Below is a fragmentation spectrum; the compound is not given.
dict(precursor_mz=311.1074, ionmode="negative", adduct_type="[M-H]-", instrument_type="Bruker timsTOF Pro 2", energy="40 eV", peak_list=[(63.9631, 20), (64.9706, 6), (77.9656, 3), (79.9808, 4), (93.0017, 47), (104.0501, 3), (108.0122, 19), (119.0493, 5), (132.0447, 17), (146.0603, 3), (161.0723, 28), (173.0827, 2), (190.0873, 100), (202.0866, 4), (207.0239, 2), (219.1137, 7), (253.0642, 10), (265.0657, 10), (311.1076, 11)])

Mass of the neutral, [M-H]- basis: 311.1074 + 1.0073 = 312.1147 Da
Searched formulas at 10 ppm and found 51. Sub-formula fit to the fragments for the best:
C14H20N2O4S +1.0 ppm, 100%
C13H18FN4O2P -1.5 ppm, 87%
C8H21N6O3PS +4.3 ppm, 100%
Parsimony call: C14H20N2O4S (+1.0 ppm, RDBE 6) beats C8H21N6O3PS, which covers the fragments equally but needs more heteroatom kinds.
My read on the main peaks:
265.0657 C12H13N2O3S-, loss of C2H6O
253.0642 C11H13N2O3S-, loss of C3H6O
219.1137 C12H15N2O2-, loss of C2H4O2S
190.0873 C11H12NO2-, loss of C3H7NO2S
161.0723 C9H9N2O-, loss of C5H10O3S
132.0447 C8H6NO-, loss of C6H13NO3S
108.0122 C2H6NO2S-, loss of C12H13NO2
93.0017 C2H5O2S-, loss of C12H14N2O2
63.9631 O2S-, loss of C14H19N2O2
Putative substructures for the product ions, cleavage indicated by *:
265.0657 *C1(C)CN(C(=O)c2ccc(CNS(*)(=O)=O)cc2)C1
219.1137 *NCc1ccc(C(=O)N2CC(C)(O)C2)cc1
190.0873 *c1ccc(C(=O)N2CC(C)(O)C2)cc1
132.0447 *NCc1ccc(C(*)=O)cc1
Match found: C14H20N2O4S / CCS(=O)(=O)NCc1ccc(C(=O)N2CC(C)(O)C2)cc1
